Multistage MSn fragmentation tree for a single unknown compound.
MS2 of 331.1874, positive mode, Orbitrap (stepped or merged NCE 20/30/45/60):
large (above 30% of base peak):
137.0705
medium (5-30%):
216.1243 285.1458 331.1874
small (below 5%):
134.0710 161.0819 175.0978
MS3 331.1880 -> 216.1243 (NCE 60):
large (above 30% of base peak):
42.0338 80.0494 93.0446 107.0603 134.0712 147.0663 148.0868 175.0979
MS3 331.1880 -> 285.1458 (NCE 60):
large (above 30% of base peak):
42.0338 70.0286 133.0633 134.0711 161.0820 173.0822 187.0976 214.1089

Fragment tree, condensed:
C16H23N6O2+ -(C5H9NO2)-> C11H14N5+
C16H23N6O2+ -(C2H6O)-> C14H17N6O+
Question: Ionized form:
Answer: [M+H]+
Question: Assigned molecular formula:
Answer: C16H22N6O2
Question: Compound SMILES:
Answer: CC(=O)Nc1cnn(C2CCN(C(=O)c3c(C)nn(C)c3C)C2)c1
